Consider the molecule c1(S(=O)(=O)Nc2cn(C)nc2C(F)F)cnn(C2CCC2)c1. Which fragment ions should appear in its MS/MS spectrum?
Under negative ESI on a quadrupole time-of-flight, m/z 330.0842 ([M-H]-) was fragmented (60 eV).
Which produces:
67.030|7 / 91.030|72 / 93.046|100 / 97.008|11 / 103.030|4 / 104.025|7 / 121.077|81 / 125.003|40 / 126.046|5 / 129.032|9 / 155.035|4 / 156.044|18 / 157.008|12 / 172.063|4 / 175.043|6 / 182.048|5 / 185.039|5 / 220.006|6 / 221.001|12 / 236.025|7
Collision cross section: 174.7
